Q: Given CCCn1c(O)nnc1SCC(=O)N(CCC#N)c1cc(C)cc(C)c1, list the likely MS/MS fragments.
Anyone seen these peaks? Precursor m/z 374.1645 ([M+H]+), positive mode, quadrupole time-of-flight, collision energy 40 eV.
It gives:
Big peaks [over 30%]: 130.0074 [C3H4N3OS+] 158.0022 [C4H4N3O2S+] 200.0494
Mid-size peaks [5 to 30%]: 71.0240 102.0373 132.0033 134.0968 [C9H12N+] 146.0969 [C10H12N+] 159.9982 162.0916 [C10H12NO+] 172.0544 [C6H10N3OS+]
Small peaks [up to 5%]: 111.9967 [C3H2N3S+] 121.0886 [C8H11N+] 131.0730 [C9H9N+] 147.0684 175.1236 [C11H15N2+] 187.1229 [C12H15N2+] 202.0456
